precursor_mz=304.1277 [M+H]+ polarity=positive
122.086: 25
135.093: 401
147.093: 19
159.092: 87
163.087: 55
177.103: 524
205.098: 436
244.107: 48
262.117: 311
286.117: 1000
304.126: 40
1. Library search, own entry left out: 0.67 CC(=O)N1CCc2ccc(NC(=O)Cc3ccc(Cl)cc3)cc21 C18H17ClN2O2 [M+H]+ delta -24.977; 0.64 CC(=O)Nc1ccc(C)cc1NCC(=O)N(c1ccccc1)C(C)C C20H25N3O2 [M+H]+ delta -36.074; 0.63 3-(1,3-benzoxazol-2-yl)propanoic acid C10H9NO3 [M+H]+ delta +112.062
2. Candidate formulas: C11H21F3NO3P (-2.3 ppm), C13H16F3N3O2 (+3.2 ppm), C13H19F2N3OS (-4.2 ppm); 32 CHNOPSFCl formulas within 10 ppm
3. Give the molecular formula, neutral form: C13H16F3N3O2
4. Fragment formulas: 286.117 C13H15F3N3O+, 262.117 C11H15F3N3O+, 205.098 C11H13N2O2+
5. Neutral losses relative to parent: H2O (water) to 286.117, C2H2O (ketene) to 262.117
6. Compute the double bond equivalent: 6
7. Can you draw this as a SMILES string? CC(=O)Nc1ccc(C)cc1NCC(=O)NCC(F)(F)F
8. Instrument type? Bruker timsTOF Pro 2
9. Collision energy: 20 eV
10. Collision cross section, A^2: 167.3
